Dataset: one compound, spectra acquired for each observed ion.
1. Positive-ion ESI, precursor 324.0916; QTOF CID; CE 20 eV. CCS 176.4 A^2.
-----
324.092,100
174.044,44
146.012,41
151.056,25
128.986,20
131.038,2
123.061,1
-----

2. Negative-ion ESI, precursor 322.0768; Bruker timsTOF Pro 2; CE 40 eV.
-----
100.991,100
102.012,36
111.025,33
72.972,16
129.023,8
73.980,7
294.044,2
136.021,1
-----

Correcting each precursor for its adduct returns 323.0843 from 324.0916 as [M+H]+; 323.0841 from 322.0768 as [M-H]-.
formula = C15H15ClFN3O2
fragments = from the [M-H]- precursor, 129.023 C5H6ClN2-; 111.025 C6H4FO-; 100.991 C3H2ClN2-
smiles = c1(C(=O)NC2CCOc3ccc(F)cc32)c(Cl)cnn1CC
